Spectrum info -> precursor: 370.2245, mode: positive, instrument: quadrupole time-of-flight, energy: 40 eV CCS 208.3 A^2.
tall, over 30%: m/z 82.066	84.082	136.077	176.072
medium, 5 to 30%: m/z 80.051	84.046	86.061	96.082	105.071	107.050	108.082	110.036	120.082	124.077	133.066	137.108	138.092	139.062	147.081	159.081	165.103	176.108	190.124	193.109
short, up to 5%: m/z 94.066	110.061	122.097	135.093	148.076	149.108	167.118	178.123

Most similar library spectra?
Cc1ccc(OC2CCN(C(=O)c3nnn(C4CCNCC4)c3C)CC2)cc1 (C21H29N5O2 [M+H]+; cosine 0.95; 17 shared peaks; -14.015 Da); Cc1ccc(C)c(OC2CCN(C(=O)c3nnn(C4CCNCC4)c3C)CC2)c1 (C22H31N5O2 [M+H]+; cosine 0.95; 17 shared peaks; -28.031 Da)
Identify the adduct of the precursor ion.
[M+H]+
Identify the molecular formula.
C20H27N5O2
Formula, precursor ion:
C20H28N5O2+
Which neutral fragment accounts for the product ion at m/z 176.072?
C10H18N4
Signature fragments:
84.082 = tetrahydropyridinium (piperidine type)
SMILES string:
Cc1c(C(=O)N2CCC(Oc3ccccc3)CC2)nnn1C1CCNCC1
